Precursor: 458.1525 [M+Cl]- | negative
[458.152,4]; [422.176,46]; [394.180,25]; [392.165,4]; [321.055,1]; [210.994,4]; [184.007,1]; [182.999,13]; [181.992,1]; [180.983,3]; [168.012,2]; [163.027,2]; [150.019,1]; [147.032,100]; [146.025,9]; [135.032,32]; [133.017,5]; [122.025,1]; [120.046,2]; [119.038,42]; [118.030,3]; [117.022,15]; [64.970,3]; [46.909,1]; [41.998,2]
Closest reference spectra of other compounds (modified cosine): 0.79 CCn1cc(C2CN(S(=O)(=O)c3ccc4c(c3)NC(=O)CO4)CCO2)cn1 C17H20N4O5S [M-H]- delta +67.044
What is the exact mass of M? 423.1828
Q: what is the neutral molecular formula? C20H29N3O5S
Can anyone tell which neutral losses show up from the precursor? ClH (hydrogen chloride) to 422.176
Canonical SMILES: CCCN(CCC)C(=O)C1CCN(S(=O)(=O)c2ccc3c(c2)NC(=O)CO3)CC1
Instrument: Orbitrap ID-X, MSn scans merged into one pseudo-MS2
Which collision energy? NCE 15/20/40/60 merged
